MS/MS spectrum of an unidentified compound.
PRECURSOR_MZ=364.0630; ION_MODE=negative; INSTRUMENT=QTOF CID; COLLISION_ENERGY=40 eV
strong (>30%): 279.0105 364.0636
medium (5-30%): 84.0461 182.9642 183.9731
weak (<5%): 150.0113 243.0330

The [M-H]- assignment implies a neutral mass of 364.0630 + 1.0073 = 365.0703 Da.
129 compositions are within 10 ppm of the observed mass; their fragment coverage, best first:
C12H14ClF2N5O4 +0.1 ppm, 100%
C11H14F2N5O5P +0.6 ppm, 100%
C14H20ClNO6S +0.8 ppm, 100%
C17H17Cl2N3O2 +1.4 ppm, 100%
Tie-break: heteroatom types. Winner C17H17Cl2N3O2 (+1.4 ppm, RDBE 10); runner-up C12H14ClF2N5O4 needs more element kinds.
Breaking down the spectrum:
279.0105 C13H9Cl2N2O-, loss of C4H7NO
183.9731 C8H4Cl2N-, loss of C9H12N2O2
182.9642 C8H3Cl2N-, loss of C9H13N2O2
84.0461 C4H6NO-, loss of C13H10Cl2N2O
Suggested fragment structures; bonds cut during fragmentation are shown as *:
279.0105 *C1CCN(C(=O)c2[nH]c3ccc(Cl)cc3c2Cl)C1
183.9731 *c1[nH]c2ccc(Cl)cc2c1Cl
182.9642 *c1[nH]c2ccc(Cl)cc2c1Cl
84.0461 *N1CCCC1=O
The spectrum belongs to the C17H17Cl2N3O2 compound O=C(c1[nH]c2ccc(Cl)cc2c1Cl)N1CCC(N2CCCC2=O)C1.
